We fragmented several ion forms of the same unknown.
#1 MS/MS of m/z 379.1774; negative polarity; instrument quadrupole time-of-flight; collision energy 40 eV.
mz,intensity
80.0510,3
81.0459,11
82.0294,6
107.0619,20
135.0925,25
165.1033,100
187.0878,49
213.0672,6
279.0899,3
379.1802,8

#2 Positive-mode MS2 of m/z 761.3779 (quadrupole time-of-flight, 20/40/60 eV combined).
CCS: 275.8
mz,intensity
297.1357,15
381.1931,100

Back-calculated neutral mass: 380.1847 from 379.1774 as [M-H]-, 380.1853 from 761.3779 as [2M+H]+.
What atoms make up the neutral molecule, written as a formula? C21H24N4O3. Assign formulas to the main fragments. from the [2M+H]+ precursor, 381.1931 C21H25N4O3+; 297.1357 C16H17N4O2+. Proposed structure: Cc1coc(-c2ccc(C)c(NC(=O)c3cnn(C4CCOCC4)c3C)c2)n1.
